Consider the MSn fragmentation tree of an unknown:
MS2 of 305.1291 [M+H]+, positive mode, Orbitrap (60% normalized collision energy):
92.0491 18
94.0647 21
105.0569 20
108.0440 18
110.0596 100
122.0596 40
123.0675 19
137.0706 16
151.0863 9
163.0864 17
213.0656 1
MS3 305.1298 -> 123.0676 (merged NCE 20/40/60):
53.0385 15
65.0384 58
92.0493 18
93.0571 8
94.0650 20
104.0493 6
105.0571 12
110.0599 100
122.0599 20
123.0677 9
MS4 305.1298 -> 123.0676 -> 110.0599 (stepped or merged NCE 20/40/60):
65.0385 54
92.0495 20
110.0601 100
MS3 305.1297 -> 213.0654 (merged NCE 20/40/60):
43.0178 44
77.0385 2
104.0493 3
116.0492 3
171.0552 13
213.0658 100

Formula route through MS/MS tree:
C16H18FN2O3+ -(C9H9FNO2)-> C7H9NO+ -(CH)-> C6H8NO+
{"formula": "C16H17FN2O3", "smiles": "COc1ncccc1CN(C)C(=O)COc1ccc(F)cc1", "name": "2-(4-FLUOROPHENOXY)-N-[(2-METHOXYPYRIDIN-3-YL)METHYL]-N-METHYLACETAMIDE"}
